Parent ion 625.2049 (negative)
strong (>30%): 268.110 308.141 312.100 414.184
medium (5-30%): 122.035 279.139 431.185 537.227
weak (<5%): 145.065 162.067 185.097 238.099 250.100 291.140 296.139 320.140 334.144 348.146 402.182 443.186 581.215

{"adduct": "[2M-H]-", "formula": "C16H15N3O4", "smiles": "O=C(O)c1cnc(C(=O)N2CCCC2c2ccc(O)cc2)cn1", "name": "5-[2-(4-hydroxyphenyl)pyrrolidine-1-carbonyl]pyrazine-2-carboxylic acid", "instrument": "Bruker timsTOF Pro 2", "collision_energy": "40 eV", "ccs": "237.2"}
